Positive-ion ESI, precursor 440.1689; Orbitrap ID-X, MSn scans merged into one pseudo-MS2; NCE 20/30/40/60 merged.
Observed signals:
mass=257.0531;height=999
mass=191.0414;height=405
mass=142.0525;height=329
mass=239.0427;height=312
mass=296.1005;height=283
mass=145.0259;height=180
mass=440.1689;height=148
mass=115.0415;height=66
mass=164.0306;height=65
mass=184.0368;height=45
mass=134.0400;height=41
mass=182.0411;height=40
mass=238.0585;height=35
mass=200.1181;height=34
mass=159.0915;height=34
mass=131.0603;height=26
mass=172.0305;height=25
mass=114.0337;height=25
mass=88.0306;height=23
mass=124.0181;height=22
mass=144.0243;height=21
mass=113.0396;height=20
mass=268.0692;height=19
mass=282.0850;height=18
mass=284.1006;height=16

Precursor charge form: [M+H]+
Molecular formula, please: C23H20F3N5O
Main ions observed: 257.0531 C14H7F2N2O+; 239.0427 C11H6F3N2O+; 191.0414 C10H5F2N2+
Q: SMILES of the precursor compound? N#Cc1ccc(N2CCCN(C(=O)c3ccn(-c4cccc(C(F)(F)F)c4)n3)CC2)cc1
